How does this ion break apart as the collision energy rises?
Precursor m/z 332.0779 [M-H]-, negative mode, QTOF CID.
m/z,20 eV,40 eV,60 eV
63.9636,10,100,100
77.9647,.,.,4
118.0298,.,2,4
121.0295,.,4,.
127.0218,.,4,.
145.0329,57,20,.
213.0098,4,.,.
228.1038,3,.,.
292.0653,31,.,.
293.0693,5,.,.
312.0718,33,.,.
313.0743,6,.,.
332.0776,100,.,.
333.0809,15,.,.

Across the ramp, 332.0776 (C14H16F2NO4S-) is the base peak at the low end and 63.9636 (O2S-) at the high end.
Formula	C14H17F2NO4S
Smiles	O=S(=O)(CC(F)(F)CC1CC1)NCc1ccc2c(c1)OCO2
